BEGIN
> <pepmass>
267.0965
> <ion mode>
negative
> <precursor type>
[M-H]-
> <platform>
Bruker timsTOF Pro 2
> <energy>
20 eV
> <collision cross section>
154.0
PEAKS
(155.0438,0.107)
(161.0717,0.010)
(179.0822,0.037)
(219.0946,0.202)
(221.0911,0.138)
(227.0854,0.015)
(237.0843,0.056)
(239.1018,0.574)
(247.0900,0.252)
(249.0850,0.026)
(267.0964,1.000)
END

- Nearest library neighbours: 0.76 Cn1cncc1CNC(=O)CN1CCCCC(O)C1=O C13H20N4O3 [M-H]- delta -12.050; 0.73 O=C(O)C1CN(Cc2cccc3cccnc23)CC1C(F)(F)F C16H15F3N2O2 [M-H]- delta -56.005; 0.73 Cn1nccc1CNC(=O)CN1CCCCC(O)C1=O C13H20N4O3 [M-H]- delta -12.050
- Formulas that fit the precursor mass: C11H19F2O3P (-0.8 ppm), C10H15F3N2O3 (+1.1 ppm), C15H21ClS (-5.5 ppm); 23 CHNOPSFCl formulas within 10 ppm
- Molecular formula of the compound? C10H15F3N2O3
- Structure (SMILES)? O=C(CN1CCCCC(O)C1=O)NCC(F)(F)F
